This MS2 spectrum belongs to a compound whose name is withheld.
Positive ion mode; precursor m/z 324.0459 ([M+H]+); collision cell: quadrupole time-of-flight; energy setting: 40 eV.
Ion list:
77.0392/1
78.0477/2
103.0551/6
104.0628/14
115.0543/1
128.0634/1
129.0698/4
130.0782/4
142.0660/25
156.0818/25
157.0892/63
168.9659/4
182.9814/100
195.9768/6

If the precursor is [M+H]+, then M = 324.0459 - 1.0073 = 323.0386 Da.
Allowing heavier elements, C12H14BrN5O fits at +1.4 ppm (RDBE 8).
MS2 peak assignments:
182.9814 C8H8Br+, loss of C4H7N5O
168.9659 C7H6Br+, loss of C5H9N5O
104.0628 C8H8+, loss of C4H7BrN5O
103.0551 C8H7+, loss of C4H8BrN5O
Answer: ({1-[(2-bromo-3-methylphenyl)methyl]-1H-1,2,3-triazol-4-yl}methyl)urea; C12H14BrN5O; Cc1cccc(Cn2cc(CNC(N)=O)nn2)c1Br
